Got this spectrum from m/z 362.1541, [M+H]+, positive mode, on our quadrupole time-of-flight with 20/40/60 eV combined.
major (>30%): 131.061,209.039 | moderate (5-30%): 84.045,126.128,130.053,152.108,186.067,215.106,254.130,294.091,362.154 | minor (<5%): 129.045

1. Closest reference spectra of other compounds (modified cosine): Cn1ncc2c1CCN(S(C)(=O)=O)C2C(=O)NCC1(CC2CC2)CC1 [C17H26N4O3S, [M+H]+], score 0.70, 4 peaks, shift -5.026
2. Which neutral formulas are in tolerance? C26H19NO (+0.4 ppm), C12H22F3N3O6 (+2.1 ppm), C18H23N3O3S (+2.2 ppm), C14H29ClFNO4S (-6.0 ppm); 77 CHNOPSFCl formulas within 10 ppm
3. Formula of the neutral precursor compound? C18H23N3O3S
4. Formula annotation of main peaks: 294.091 C13H16N3O3S+; 152.108 C9H14NO+; 131.061 C8H7N2+
5. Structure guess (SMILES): S(C)(=O)(=O)N(CC(=O)N(C1CCCC1)C1CC1)c1ccc(C#N)cc1
